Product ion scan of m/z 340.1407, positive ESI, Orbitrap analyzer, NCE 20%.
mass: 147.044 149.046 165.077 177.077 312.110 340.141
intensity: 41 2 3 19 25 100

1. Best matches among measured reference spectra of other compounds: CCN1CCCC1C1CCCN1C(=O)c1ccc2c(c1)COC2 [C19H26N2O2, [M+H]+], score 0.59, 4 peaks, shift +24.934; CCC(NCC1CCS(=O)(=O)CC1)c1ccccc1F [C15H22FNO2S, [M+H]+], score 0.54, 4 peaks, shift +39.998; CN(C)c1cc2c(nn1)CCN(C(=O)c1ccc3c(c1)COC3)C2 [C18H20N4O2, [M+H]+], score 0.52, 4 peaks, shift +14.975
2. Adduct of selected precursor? [M+H]+
3. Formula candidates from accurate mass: C17H17N5O3 (+0.8 ppm), C11H23Cl2N7O (-2.0 ppm), C15H22N3O4P (-4.0 ppm), C12H17F4N5O2 (+4.7 ppm); 24 CHNOPSFCl formulas within 5 ppm
4. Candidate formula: C17H17N5O3
5. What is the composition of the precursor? C17H18N5O3+
6. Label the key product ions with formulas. 312.110 C15H14N5O3+, 177.077 C8H9N4O+, 147.044 C9H7O2+
7. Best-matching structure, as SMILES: O=C(NCc1nnc2c(OCC)nccn12)c1ccc(C(C)=O)cc1
